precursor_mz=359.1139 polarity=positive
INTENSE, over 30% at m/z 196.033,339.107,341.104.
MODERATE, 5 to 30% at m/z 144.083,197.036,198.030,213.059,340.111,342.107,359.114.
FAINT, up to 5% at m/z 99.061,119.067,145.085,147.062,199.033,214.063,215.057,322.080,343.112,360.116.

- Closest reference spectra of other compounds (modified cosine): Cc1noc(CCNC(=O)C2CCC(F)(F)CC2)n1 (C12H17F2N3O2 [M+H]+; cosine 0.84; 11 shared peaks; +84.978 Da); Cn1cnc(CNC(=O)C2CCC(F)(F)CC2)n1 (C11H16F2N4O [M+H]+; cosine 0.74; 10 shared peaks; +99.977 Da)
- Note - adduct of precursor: [M+H]+
- How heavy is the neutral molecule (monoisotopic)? 358.1060
- Formula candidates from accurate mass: C17H18ClF3N2O (+1.8 ppm), C8H14F4N10S (+1.8 ppm), C17H15FN4O4 (-3.1 ppm), C11H19N8O2PS (-6.4 ppm); 106 CHNOPSFCl formulas within 10 ppm
- Neutral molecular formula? C17H18ClF3N2O
- Propose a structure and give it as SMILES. O=C(NCCc1c[nH]c2cc(F)c(Cl)cc12)C1CCCC(F)(F)C1
- Compound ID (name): N-[2-(5-chloro-6-fluoro-1H-indol-3-yl)ethyl]-3,3-difluorocyclohexane-1-carboxamide
- Instrument: Bruker timsTOF Pro 2
- Energy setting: 20 eV
- CCS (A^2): 175.1
